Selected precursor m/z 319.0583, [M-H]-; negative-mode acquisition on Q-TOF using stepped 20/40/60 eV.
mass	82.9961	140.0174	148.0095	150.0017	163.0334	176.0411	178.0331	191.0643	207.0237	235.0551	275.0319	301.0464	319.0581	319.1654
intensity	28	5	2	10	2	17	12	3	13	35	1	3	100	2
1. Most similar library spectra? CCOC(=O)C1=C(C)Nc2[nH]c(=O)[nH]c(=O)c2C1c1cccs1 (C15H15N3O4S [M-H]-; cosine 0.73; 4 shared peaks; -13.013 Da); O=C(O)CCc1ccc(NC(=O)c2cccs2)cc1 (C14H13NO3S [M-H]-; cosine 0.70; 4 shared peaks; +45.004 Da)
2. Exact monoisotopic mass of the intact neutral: 320.0653
3. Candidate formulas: C15H16N2O2S2 (+0.8 ppm), C10H8F4N6O2 (+3.4 ppm), C12H9FN6O4 (-4.2 ppm), C15H10F6O (+6.2 ppm), C13H15F3N2S2 (+8.4 ppm); 90 CHNOPSFCl formulas within 10 ppm
4. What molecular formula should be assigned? C15H16N2O2S2
5. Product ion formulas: 235.0551 C11H11N2O2S-, 207.0237 C9H7N2O2S-, 191.0643 C10H11N2S-, 178.0331 C9H8NOS-, 176.0411 C9H8N2S-, 150.0017 C7H4NOS-, 140.0174 C6H6NOS-, 82.9961 C4H3S-
6. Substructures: amide, thiophene
7. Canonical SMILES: CNC(=O)c1c(NC(=O)c2cccs2)sc2c1CCCC2
8. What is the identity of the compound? N-methyl-2-(thiophene-2-amido)-4,5,6,7-tetrahydro-1-benzothiophene-3-carboxamide
